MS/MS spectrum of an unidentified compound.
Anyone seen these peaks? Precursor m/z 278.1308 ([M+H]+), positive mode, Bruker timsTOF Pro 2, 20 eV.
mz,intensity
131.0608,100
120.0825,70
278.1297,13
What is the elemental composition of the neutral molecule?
C14H16FN3O2
Structural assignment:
N#Cc1ccc(NCC(=O)N2CC(OCCF)C2)cc1
